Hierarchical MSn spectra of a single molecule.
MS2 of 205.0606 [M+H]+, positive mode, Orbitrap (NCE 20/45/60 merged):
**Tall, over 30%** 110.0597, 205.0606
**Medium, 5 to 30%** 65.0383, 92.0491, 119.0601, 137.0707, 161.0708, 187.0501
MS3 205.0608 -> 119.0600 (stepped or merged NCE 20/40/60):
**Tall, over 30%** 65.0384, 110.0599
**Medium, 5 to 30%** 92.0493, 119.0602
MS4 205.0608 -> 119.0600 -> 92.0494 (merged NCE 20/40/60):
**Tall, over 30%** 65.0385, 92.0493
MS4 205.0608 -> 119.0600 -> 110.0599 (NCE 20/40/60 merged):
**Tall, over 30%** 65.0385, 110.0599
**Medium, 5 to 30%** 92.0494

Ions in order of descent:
C10H9N2O3+ -(C3H2O3)-> C7H7N2+ -(CHN)-> C6H6N+
So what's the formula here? C10H8N2O3
Enter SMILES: Cc1cccn2c(=O)c(C(=O)O)cnc12
What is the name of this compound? 9-METHYL-4-OXO-4H-PYRIDO[1,2-A]PYRIMIDINE-3-CARBOXYLIC ACID
